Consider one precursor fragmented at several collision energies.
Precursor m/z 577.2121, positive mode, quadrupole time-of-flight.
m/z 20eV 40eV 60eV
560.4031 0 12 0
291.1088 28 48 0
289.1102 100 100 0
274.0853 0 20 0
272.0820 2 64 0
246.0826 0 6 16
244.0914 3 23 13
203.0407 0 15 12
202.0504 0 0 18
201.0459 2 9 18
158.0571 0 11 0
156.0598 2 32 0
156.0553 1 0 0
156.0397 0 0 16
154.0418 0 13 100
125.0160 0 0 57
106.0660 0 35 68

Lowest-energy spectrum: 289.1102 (C16H18ClN2O+) on top. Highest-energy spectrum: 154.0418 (C8H9ClN+) on top.
Precursor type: [2M+H]+
Major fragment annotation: 289.1102 C16H18ClN2O+; 154.0418 C8H9ClN+; 125.0160 C7H6Cl+; 106.0660 C7H8N+
Anyone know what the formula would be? C16H17ClN2O
Give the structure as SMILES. CN(Cc1ccccc1Cl)C(=O)C(N)c1ccccc1
